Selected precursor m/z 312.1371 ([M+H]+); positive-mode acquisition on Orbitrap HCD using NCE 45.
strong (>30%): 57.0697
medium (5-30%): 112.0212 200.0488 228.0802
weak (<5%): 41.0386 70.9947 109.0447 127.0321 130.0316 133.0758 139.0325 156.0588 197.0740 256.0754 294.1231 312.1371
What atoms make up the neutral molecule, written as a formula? C14H21N3O3S
Q: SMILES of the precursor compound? C(C)OC(=O)N1CCc2nc(NC(=O)C(C)(C)C)sc2C1
